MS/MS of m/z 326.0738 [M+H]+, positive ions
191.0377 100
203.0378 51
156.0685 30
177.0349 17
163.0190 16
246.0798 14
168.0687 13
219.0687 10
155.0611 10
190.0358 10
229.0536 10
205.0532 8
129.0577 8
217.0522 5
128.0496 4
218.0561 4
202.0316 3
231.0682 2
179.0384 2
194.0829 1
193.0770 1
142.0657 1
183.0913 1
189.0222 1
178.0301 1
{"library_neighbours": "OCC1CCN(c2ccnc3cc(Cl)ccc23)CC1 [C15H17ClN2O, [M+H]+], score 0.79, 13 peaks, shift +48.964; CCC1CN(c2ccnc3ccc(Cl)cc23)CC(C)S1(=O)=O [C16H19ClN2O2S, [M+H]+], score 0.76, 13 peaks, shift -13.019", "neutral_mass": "325.0652", "candidate_formulas": "C14H16ClN3O2S (+4.1 ppm), C8H16Cl2F3N5O (-5.8 ppm), C11H11F4N3O4 (-6.3 ppm), C12H15F3NO4P (-7.9 ppm), C15H17ClNO3P (+9.4 ppm); 79 CHNOPSFCl formulas within 10 ppm", "formula": "C14H16ClN3O2S", "smiles": "C1CC(NS(C)(=O)=O)CN1c1ccnc2ccc(Cl)cc12", "instrument": "Bruker timsTOF Pro 2", "collision_energy": "60 eV"}
